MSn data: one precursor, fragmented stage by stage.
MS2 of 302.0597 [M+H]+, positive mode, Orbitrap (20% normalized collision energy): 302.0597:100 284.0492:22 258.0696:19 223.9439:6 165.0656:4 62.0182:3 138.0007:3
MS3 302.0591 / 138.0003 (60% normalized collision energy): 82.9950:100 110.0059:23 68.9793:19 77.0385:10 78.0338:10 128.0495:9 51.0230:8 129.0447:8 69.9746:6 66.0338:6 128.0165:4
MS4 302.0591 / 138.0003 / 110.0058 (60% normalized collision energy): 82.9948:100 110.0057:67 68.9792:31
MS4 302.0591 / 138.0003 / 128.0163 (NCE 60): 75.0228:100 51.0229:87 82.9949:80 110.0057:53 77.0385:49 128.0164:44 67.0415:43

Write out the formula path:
C14H12N3O3S+, minus C8H8N2O2 gives C6H4NOS+, minus CO gives C5H4NS+
formula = C14H11N3O3S
smiles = COc1ccc2nc(Sc3ncccc3C(=O)O)[nH]c2c1
